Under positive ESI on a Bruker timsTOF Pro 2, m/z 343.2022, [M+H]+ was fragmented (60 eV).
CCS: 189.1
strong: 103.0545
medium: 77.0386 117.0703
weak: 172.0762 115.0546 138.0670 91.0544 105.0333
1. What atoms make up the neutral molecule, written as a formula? C20H26N2O3
2. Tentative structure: c1cccc(-c2oc(CCC(=O)N(CC)CC3CCOC3)nc2C)c1
